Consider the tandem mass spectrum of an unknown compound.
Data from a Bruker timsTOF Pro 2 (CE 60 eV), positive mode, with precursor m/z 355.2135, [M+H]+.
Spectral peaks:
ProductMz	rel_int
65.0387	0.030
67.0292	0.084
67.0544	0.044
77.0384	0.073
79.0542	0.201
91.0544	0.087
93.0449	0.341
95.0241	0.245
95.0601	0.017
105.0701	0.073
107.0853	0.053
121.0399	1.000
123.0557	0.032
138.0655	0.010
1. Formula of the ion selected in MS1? C20H27N4O2+
2. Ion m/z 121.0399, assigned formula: C6H5N2O+
3. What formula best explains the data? C20H26N4O2
4. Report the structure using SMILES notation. C=Cn1nccc1C(=O)N1CCC2CCC(NC(=O)C34CC(C3)C4)C1C2
